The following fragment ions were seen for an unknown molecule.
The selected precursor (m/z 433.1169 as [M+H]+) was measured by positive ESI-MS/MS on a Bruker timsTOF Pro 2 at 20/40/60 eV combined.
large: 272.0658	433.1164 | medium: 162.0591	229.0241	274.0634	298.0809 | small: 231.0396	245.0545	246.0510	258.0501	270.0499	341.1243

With [M+H]+ as the ion type, we get M = 433.1169 - 1.0073 = 432.1096.
Formula: C20H21FN4O2S2, +1.5 ppm, RDBE 12 (one of 287 candidates at 10 ppm).
Taking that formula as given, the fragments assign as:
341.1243 C18H18FN4S+, loss of C2H4O2S
298.0809 C16H13FN3S+, loss of C4H9NO2S
272.0658 C14H11FN3S+, loss of C6H11NO2S
270.0499 C14H9FN3S+, loss of C6H13NO2S
231.0396 C12H8FN2S+, loss of C8H14N2O2S
229.0241 C12H6FN2S+, loss of C8H16N2O2S
162.0591 C6H12NO2S+, loss of C14H10FN3S
Substructure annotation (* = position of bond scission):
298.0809 *CCN(CC*)c1ncnc2scc(-c3ccc(F)cc3)c12
231.0396 *c1ncnc2scc(-c3ccc(F)cc3)c12
229.0241 *c1ncnc2scc(-c3ccc(F)cc3)c12
It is 3-{4-[5-(4-fluorophenyl)thieno[2,3-d]pyrimidin-4-yl]piperazin-1-yl}-1lambda6-thiolane-1,1-dione, C20H21FN4O2S2; SMILES string O=S1(=O)CCC(N2CCN(c3ncnc4scc(-c5ccc(F)cc5)c34)CC2)C1.
